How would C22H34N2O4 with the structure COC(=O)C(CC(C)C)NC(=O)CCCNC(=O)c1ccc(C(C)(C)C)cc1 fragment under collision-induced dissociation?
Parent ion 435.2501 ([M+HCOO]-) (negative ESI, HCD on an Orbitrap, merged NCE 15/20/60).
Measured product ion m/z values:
mz,intensity,formula
41.9982,13,CNO-
44.9977,97,CHO2-
124.1126,7,C8H14N-
176.1077,16,C11H14NO-
179.1185,3,C10H15N2O-
228.1393,3,C15H18NO-
313.2264,9,C20H29N2O-
357.2160,100,C21H29N2O3-
389.2423,52,C22H33N2O4-
